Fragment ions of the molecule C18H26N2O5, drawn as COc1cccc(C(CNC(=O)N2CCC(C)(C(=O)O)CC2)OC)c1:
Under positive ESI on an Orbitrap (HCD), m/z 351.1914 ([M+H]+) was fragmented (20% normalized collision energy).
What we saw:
m/z 142.0862[14.3] 144.1019[3.2] 150.0913[42.2] 170.0812[70.1] 188.0917[8.2] 319.1653[100.0] 351.1908[4.0].
